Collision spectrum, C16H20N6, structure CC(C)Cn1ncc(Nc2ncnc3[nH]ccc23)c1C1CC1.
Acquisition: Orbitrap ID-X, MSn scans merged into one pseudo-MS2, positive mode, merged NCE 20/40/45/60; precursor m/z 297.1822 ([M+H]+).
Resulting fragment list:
mz,intensity,formula
57.0696,5,C4H9+
68.0492,3,
80.0493,7,
107.0602,5,C6H7N2+
118.0398,6,C6H4N3+
119.0476,4,C6H5N3+
135.0664,15,C6H7N4+
147.0663,4,
156.0555,4,
158.0586,3,
183.0666,5,
197.0821,19,
211.0727,7,C10H7N6+
211.0979,3,
212.0805,14,C10H8N6+
213.0884,5,C10H9N6+
224.0932,22,C12H10N5+
225.0884,5,C11H9N6+
241.1197,39,C12H13N6+
297.1824,100,C16H21N6+
